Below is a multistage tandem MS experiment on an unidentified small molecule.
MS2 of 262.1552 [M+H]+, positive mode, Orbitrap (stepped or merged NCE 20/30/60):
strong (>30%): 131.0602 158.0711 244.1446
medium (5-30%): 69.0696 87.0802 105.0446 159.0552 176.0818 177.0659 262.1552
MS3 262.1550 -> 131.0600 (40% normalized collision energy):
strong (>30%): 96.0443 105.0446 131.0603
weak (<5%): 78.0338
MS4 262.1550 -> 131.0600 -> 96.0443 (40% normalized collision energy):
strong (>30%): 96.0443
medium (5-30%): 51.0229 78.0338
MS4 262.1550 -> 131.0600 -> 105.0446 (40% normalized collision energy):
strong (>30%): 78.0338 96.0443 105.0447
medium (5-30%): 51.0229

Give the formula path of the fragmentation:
C14H20N3O2+ -(C6H13NO2)-> C8H7N2+ -(C2H2)-> C6H5N2+
1. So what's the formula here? C14H19N3O2
2. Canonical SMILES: CC(O)C(C)(C)NC(=O)Cc1cn2ccccc2n1
